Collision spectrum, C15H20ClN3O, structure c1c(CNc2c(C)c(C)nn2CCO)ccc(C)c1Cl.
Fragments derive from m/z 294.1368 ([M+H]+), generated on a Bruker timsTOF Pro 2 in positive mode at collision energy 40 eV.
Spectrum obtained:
mz|RA
77.0389|4
95.0609|2
96.0560|13
103.0544|15
110.0714|16
111.0795|62
124.0874|24
139.0313|100
156.1138|4
248.0957|2
294.1367|3
Collision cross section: 169.0
